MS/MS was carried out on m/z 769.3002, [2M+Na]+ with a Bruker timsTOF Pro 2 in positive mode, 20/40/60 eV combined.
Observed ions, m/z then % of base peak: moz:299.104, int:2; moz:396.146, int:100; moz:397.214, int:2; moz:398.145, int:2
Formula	C20H24ClN3O2
Precursor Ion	C40H48Cl2N6NaO4+
Rdbe	10
